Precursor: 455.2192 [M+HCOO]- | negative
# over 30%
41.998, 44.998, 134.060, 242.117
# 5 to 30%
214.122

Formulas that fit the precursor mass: C24H30N2O4 (+1.1 ppm), C17H27F5N6 (-1.8 ppm), C14H28F2N8O4 (+2.0 ppm), C15H35N6O3PS (-4.6 ppm); 38 CHNOPSFCl formulas within 5 ppm
Q: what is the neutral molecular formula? C24H30N2O4
Best-matching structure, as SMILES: COC(=O)C(CC(C)C)NC(=O)C(Cc1ccccc1)NC(=O)c1ccc(C)cc1
Instrument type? Orbitrap ID-X
Which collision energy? NCE 60%
